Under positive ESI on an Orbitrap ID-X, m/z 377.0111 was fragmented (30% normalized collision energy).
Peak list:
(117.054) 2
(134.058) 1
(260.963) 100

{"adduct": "[M+H]+", "formula": "C11H13IN4O3", "fragments": "260.963 C6H6IN4+", "smiles": "Nc1ncnc2c1c(I)cn2C1CC(O)C(CO)O1"}
